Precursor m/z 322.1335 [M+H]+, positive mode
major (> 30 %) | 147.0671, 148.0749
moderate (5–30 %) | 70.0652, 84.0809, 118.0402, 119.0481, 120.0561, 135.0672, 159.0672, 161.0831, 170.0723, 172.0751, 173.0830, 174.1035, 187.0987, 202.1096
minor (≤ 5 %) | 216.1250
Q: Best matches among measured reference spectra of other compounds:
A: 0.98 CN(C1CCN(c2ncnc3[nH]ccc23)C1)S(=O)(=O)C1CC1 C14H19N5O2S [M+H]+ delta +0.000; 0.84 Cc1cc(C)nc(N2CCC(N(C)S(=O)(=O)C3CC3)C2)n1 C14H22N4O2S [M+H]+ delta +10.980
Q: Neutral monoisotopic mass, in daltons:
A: 321.1259
Q: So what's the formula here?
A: C14H19N5O2S
Q: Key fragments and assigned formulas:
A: 84.0809 C5H10N+, 70.0652 C4H8N+
Q: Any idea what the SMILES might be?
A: Cc1nnsc1C(=O)N1CCN(Cc2c(C)noc2C)CC1
Q: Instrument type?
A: Orbitrap ID-X
Q: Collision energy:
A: NCE 60%
